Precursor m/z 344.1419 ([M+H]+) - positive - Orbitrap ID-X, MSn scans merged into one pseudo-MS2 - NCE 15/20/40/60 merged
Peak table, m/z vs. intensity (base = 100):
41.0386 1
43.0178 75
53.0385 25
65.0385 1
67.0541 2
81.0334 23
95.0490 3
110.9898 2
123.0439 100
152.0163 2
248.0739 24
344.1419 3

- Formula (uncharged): C18H21N3O2S
- 2D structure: Cc1cc(C)n(C(CNC(=O)c2cc(C)oc2C)c2cccs2)n1
